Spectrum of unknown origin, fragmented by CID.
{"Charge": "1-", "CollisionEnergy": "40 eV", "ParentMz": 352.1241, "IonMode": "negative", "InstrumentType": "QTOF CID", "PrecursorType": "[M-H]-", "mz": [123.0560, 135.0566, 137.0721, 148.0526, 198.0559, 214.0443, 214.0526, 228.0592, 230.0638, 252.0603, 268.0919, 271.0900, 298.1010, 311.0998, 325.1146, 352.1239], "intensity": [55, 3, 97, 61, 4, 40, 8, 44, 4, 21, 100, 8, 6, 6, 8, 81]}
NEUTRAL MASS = 353.1310
PRECURSOR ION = C18H18N5OS-
FRAGMENTS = 325.1146 C17H17N4OS-; 311.0998 C16H15N4OS-; 228.0592 C12H10N3S-; 214.0443 C11H8N3S-; 148.0526 C7H6N3O-; 137.0721 C7H9N2O-; 135.0566 C7H7N2O-; 123.0560 C6H7N2O-
NEUTRAL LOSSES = CHN (hydrogen cyanide) to 325.1146, C2H3N (acetonitrile) to 311.0998
FORMULA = C18H19N5OS
RDBE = 12
GROUPS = phenol, aniline nitrogen, thiophene, pyrimidine
SMILES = Cc1nc(O)c2c(n1)CN(c1ncnc3sc4c(c13)CCC(C)C4)C2
